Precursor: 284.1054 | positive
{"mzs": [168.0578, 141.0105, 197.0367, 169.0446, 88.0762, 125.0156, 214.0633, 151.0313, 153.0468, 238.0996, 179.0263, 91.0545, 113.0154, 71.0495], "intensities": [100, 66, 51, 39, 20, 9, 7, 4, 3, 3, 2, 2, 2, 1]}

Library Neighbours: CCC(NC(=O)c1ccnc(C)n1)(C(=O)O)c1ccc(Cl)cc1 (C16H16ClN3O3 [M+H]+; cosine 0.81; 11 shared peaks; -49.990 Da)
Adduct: [M+H]+
Formula: C14H18ClNO3
Fragments: 197.0367 C10H10ClO2+; 168.0578 C9H11ClN+; 141.0105 C7H6ClO+
Name: 2-(4-chlorophenyl)-2-(2-methylpropanamido)butanoic acid
Smiles: c1(C(CC)(NC(=O)C(C)C)C(=O)O)ccc(Cl)cc1
Instrument: Bruker timsTOF Pro 2
Collision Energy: 20 eV
